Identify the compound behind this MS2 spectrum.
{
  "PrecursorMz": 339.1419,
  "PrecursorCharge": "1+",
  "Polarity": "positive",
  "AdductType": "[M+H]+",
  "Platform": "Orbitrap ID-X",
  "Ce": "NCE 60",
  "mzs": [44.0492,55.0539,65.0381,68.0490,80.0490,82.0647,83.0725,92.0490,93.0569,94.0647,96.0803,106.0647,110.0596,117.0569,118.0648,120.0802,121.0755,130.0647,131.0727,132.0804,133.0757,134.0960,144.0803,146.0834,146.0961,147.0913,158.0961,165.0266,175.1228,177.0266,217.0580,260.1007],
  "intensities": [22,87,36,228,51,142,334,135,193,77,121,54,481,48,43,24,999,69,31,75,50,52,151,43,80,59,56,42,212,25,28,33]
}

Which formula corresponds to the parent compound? C16H17F3N4O
Annotation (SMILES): FC(F)(F)c1ccnc(OC2CCN(Cc3ccccn3)CC2)n1
